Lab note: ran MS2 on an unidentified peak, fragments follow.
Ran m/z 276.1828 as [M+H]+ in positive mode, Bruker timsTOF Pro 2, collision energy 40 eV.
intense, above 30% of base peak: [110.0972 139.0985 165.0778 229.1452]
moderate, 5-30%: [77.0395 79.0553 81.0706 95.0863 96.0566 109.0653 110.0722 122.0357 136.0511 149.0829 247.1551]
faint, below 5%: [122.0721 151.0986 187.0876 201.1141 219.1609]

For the [M+H]+ case the neutral comes to 276.1828 - 1.0073 = 275.1755 Da.
Searched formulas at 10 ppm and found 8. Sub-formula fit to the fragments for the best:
C12H26N3O2P -2.7 ppm, 87%
C14H21N5O +3.3 ppm, 100%
C13H26ClN3O -3.3 ppm, 74%
C13H25NO5 +8.2 ppm, 84%
Consensus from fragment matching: C14H21N5O (+3.3 ppm error, RDBE 7).
Sub-formulas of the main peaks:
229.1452 C13H17N4+, loss of CH5NO
165.0778 C7H9N4O+, loss of C7H13N
149.0829 C7H9N4+, loss of C7H13NO
139.0985 C6H11N4+, loss of C8H11NO
110.0972 C7H12N+, loss of C7H10N4O
Output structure O=C(Nc1cc2n(n1)CCNC2)C1NCC12CCCC2, formula C14H21N5O.
